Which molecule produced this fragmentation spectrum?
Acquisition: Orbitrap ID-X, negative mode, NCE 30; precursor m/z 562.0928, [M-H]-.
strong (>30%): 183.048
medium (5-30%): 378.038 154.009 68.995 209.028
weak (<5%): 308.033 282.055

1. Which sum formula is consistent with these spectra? C25H20F7NO4S
2. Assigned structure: CCS(=O)(=O)c1ccc(CC(=O)Nc2ccc(-c3ccc(C(O)(C(F)(F)F)C(F)(F)F)cc3F)cc2)cc1
